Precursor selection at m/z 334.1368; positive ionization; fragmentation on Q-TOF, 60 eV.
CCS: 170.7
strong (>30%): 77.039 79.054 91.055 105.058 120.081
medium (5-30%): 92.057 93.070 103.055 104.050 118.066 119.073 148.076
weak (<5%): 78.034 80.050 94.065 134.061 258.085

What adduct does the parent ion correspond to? [M+H]+. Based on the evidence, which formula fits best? C17H17F2N3O2. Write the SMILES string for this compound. CC(=O)Nc1cc(F)c(F)cc1NC(=O)c1cccc(N(C)C)c1.
